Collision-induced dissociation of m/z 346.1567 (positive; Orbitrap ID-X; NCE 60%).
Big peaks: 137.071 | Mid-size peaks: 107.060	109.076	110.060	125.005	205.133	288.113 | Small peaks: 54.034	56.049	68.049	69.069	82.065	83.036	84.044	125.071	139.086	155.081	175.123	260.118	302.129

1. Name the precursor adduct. [M+H]+
2. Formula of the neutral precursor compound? C18H23N3O2S
3. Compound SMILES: Cc1csc(C(=O)NCc2nn(C3CCCC3)c3c2COCC3)c1
